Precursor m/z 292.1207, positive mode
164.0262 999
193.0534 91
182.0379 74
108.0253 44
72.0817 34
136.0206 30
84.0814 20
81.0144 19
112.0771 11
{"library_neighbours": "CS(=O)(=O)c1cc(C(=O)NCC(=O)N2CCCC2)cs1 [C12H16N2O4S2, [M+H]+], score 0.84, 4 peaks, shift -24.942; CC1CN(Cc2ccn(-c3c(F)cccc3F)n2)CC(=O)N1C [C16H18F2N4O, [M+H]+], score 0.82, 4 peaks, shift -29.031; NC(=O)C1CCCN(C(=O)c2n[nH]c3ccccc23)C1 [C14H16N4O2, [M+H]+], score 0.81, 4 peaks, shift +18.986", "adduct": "[M+H]+", "neutral_mass": "291.1132", "formula": "C13H14FN5O2", "precursor_ion": "C13H15FN5O2+", "smiles": "O=C(NCC(=O)N1CCCC1)c1cc(F)cc2n[nH]nc12", "name": "6-fluoro-N-[2-oxo-2-(pyrrolidin-1-yl)ethyl]-1H-1,2,3-benzotriazole-4-carboxamide", "instrument": "Bruker timsTOF Pro 2", "collision_energy": "40 eV", "ccs": "166.7"}
